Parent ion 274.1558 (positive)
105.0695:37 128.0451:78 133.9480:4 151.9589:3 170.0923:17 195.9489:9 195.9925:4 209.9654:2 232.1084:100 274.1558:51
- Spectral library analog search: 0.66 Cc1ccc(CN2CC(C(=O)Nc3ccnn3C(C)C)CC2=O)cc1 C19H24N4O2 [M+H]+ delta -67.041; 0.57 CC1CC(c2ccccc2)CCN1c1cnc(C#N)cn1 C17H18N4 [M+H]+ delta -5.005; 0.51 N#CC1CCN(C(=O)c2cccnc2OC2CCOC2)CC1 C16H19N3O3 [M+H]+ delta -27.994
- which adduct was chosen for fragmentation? [M+H]+
- If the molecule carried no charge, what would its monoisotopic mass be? 273.1477
- Formula: C15H19N3O2
- Give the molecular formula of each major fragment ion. 232.1084 C12H14N3O2+; 128.0451 C4H6N3O2+; 105.0695 C8H9+
- Can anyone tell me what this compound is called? Mavacamten
- Deduced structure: O=c1[nH]c(NC(C)c2ccccc2)cc(=O)n1C(C)C
- MS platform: Orbitrap ID-X
- Which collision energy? NCE 20%
